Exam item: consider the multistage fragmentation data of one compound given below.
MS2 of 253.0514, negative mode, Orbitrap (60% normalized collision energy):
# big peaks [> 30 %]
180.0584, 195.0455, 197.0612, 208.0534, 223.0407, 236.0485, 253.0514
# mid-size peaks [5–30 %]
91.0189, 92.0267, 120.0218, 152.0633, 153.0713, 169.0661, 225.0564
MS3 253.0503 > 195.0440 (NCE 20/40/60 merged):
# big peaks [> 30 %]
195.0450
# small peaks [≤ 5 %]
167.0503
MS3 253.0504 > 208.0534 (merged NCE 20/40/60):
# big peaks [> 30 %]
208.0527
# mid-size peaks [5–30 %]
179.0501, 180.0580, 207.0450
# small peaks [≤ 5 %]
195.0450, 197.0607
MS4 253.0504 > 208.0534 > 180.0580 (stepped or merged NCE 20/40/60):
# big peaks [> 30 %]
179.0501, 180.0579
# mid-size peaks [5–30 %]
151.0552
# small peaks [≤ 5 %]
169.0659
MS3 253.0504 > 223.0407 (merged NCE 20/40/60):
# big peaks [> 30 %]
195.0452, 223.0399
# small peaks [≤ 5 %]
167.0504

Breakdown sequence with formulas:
C15H9O4- -(C2H2O2)-> C13H7O2-
C15H9O4- -(CHO2)-> C14H8O2- -(CO)-> C13H8O-
C15H9O4- -(CH2O)-> C14H7O3-
{"adduct": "[M-H]-", "formula": "C15H10O4", "smiles": "O=c1c(O)c(-c2ccccc2)oc2cc(O)ccc12", "name": "3,7-dihydroxyflavone"}
